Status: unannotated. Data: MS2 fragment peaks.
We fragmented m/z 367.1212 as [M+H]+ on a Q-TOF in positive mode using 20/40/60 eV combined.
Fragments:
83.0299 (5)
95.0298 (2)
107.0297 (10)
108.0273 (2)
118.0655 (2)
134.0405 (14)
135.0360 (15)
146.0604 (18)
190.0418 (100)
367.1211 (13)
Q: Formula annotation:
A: C19H15FN4O3
Q: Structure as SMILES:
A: COC(=O)c1ccc2c(c1)CCN2C(=O)c1cnn(-c2ccc(F)cc2)n1
